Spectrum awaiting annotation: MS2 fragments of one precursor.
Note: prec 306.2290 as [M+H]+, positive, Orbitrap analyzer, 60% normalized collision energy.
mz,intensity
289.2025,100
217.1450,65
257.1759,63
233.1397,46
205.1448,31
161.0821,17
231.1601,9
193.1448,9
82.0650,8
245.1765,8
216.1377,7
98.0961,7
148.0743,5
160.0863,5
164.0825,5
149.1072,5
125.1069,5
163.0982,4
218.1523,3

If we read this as [M+H]+, the neutral should be 306.2290 - 1.0073 = 305.2217 Da.
Tolerance 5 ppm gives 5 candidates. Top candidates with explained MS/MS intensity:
C16H27N5O +0.5 ppm, 84%
C16H35NS2 +2.1 ppm, 38%
C13H28FN5O2 -3.2 ppm, 35%
C14H32N3O2P -4.9 ppm, 32%
Only C16H27N5O explains m/z 217.1450, assigning it to C12H17N4+; C16H35NS2 does not.
Most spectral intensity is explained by C16H27N5O; it sits at +0.5 ppm with RDBE 6.
Peak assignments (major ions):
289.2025 C16H25N4O+, loss of ammonia (H3N)
257.1759 C15H21N4+, loss of CH7NO
233.1397 C12H17N4O+, loss of C4H11N
231.1601 C13H19N4+, loss of C3H9NO
217.1450 C12H17N4+, loss of C4H11NO
205.1448 C11H17N4+, loss of C5H11NO
161.0821 C8H9N4+, loss of C8H19NO
Substructures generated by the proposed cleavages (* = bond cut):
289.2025 *CC1CC(OC)CN1c1cc(N2CCC(C)CC2)ncn1
257.1759 *CC1CC(*)CN1c1cc(N2CCC(C)CC2)ncn1
205.1448 *CN(*)c1cc(N2CCC(C)CC2)ncn1
Correct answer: COC1CC(CN)N(c2cc(N3CCC(C)CC3)ncn2)C1 with formula C16H27N5O
